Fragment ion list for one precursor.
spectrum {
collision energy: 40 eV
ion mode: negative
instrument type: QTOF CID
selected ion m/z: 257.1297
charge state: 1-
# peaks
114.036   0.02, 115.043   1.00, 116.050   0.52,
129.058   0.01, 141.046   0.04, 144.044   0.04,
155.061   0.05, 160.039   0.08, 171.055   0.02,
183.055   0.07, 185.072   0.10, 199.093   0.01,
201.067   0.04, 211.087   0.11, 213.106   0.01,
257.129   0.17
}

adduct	[M-H]-
formula	C15H18N2O2
smiles	c1cc(C(=O)N2CCOC(C)C2C)c2cc[nH]c2c1
